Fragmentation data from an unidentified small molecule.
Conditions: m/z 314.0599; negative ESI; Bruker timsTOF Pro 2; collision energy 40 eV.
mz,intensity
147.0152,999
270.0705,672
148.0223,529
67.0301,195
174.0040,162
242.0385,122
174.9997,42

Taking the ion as [M-H]-, the neutral mass is 314.0599 + 1.0073 = 315.0672 Da.
Formula: C15H13N3O3S, -1.9 ppm, RDBE 11 (one of 65 candidates at 10 ppm).
Peak-by-peak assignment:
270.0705 C14H12N3OS-, loss of carbon dioxide (CO2)
242.0385 C12H8N3OS-, loss of C3H4O2
148.0223 C8H6NS-, loss of C7H6N2O3
147.0152 C8H5NS-, loss of C7H7N2O3
67.0301 C3H3N2-, loss of C12H9NO3S
Give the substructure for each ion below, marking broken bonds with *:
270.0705 *c1cc2cc(NC(=O)c3cnn(CC)c3)ccc2s1
242.0385 *c1cc2cc(NC(=O)c3cnn(*)c3)ccc2s1
148.0223 *Nc1ccc2sc(*)cc2c1
147.0152 *Nc1ccc2sc(*)cc2c1
Result: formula C15H13N3O3S, SMILES CCn1cc(C(=O)Nc2ccc3sc(C(=O)O)cc3c2)cn1
Be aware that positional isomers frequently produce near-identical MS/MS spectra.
